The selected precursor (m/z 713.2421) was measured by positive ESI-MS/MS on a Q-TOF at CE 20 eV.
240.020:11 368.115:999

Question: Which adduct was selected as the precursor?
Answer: [2M+Na]+
Question: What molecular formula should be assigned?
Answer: C16H19N5O2S
